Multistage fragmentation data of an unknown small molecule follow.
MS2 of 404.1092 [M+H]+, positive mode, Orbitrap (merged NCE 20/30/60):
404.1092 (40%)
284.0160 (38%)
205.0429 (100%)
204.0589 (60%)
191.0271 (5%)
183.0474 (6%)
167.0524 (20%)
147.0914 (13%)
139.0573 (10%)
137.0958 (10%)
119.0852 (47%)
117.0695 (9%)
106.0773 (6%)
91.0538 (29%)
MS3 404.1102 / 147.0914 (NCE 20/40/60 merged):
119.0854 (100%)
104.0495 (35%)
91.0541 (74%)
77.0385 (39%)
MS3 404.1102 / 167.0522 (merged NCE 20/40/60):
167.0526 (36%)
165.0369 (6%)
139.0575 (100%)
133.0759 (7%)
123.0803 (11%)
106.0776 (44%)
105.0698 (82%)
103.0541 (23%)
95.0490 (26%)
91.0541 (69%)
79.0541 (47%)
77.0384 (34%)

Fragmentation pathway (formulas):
C19H22N3O3S2+, minus C10H11N3O2S gives C9H11OS+
Formula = C19H21N3O3S2
Smiles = Cc1cc(C)c(S(=O)(=O)NCCn2nc(-c3cccs3)ccc2=O)cc1C
